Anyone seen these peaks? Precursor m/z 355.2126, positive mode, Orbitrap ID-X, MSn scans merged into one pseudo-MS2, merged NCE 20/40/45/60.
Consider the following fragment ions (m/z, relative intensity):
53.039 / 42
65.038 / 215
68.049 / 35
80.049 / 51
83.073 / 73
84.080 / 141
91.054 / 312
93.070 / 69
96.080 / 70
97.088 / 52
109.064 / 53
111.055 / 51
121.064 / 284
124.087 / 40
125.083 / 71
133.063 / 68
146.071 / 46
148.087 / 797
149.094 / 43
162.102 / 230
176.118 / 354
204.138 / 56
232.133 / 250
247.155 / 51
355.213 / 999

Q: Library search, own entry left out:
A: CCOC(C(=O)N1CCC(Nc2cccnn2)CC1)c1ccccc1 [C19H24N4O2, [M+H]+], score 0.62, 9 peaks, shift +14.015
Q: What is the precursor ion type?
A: [M+H]+
Q: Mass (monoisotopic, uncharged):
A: 354.2056
Q: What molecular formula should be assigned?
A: C20H26N4O2
Q: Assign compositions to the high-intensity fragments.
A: 232.133 C14H18NO2+, 176.118 C10H14N3+, 148.087 C8H10N3+, 121.064 C8H9O+, 91.054 C7H7+
Q: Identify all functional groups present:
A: amide, benzene ring, piperidine, pyrimidine
Q: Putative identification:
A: 1-{3-[methyl(5-methylpyrimidin-2-yl)amino]piperidin-1-yl}-2-(2-methylphenoxy)ethan-1-one
Q: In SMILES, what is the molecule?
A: Cc1cnc(N(C)C2CCCN(C(=O)COc3ccccc3C)C2)nc1
